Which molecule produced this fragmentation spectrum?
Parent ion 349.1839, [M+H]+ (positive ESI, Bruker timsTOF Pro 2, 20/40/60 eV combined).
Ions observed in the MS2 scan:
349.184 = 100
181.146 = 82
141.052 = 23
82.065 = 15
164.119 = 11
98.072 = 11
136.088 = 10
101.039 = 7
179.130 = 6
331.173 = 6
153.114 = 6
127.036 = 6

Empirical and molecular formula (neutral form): C18H22F2N4O. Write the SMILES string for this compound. CCn1cnnc1C1CCN(C(=O)CCc2cccc(F)c2F)CC1. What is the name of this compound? 3-(2,3-difluorophenyl)-1-[4-(4-ethyl-4H-1,2,4-triazol-3-yl)piperidin-1-yl]propan-1-one.
